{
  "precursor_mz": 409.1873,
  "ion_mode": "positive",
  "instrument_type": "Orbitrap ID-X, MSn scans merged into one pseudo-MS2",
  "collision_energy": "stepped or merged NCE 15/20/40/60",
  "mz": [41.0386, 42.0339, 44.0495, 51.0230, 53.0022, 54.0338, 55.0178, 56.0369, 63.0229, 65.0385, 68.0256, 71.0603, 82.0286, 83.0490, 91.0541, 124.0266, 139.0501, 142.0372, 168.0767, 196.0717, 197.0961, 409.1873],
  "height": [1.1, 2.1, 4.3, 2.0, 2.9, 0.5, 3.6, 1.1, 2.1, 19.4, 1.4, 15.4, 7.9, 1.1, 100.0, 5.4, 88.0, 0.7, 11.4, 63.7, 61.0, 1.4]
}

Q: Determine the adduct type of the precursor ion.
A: [M+H]+
Q: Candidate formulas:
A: C22H24N4O4 (+0.7 ppm), C14H25F5N4O4 (+1.0 ppm), C10H27F2N8O5P (-2.4 ppm), C12H25FN10O3S (-3.8 ppm), C19H30F2O5S (+4.5 ppm); 66 CHNOPSFCl formulas within 5 ppm
Q: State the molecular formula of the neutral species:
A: C22H24N4O4
Q: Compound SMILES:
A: C(Oc1ccc(CNC(=O)CNC(=O)c2cn(C)nc2OC)cc1)c1ccccc1
